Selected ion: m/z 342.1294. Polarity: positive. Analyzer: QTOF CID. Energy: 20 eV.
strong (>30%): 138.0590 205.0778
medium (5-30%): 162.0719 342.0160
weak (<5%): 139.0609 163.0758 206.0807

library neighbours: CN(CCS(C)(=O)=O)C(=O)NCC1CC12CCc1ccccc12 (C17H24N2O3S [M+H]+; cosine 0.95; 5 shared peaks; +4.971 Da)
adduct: [M+H]+
formula: C15H20FN3O3S
precursor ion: C15H21FN3O3S+
smiles: CC(CS(C)(=O)=O)NC(=O)NCCc1c[nH]c2ccc(F)cc12
name: 1-[2-(5-fluoro-1H-indol-3-yl)ethyl]-3-(1-methanesulfonylpropan-2-yl)urea
